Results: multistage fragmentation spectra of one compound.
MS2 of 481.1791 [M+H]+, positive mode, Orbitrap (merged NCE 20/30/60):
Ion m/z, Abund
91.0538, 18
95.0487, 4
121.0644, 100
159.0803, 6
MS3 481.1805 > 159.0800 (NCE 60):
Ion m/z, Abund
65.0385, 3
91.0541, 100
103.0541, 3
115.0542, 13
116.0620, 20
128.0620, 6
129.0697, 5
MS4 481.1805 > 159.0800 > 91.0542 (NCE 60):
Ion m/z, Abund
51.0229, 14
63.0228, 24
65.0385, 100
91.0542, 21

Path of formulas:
C26H29N2O5S+ -(C15H18N2O4S)-> C11H11O+ -(C4H4O)-> C7H7+
formula: C26H28N2O5S
smiles: COc1cccc(CN(C(=O)c2cc(-c3ccc4c(c3)CCCC4)on2)C2CCS(=O)(=O)C2)c1
